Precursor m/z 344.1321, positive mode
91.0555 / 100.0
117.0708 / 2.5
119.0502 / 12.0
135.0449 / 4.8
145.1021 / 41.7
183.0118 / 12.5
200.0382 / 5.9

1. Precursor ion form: [M+H]+
2. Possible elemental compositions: C19H19ClFN3 (-1.0 ppm), C19H21NO3S (+1.8 ppm), C16H25NO3S2 (-8.0 ppm); 63 CHNOPSFCl formulas within 10 ppm
3. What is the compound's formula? C19H21NO3S
4. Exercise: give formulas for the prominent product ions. 200.0382 C8H10NO3S+, 183.0118 C8H7O3S+, 145.1021 C11H13+, 119.0502 C8H7O+, 91.0555 C7H7+
5. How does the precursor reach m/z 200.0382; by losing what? C11H12
6. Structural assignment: O=S(=O)(NCC1(c2ccccc2)CCC1)c1ccc2c(c1)CCO2
7. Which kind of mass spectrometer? Bruker timsTOF Pro 2
8. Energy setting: 20/40/60 eV combined
9. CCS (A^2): 178.0
